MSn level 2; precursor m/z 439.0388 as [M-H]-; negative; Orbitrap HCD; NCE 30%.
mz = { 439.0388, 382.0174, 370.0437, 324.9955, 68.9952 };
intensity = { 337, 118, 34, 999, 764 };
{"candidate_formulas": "C14H22Cl2F3N2O2PS (-1.8 ppm), C10H13ClF4N6O7 (-2.2 ppm), C16H11ClF6N4O2 (-3.2 ppm), C14H19Cl2F4N2O3P (+3.2 ppm); 183 CHNOPSFCl formulas within 5 ppm", "formula": "C16H11ClF6N4O2", "fragments": "382.0174 C14H7ClF6N3O-; 370.0437 C16H6F6N3O-; 68.9952 CF3-", "smiles": "Cn1c2c(c(=O)n(C)c1=O)C(C(F)(F)F)(C(F)(F)F)N=C(c1ccc(Cl)cc1)N2"}
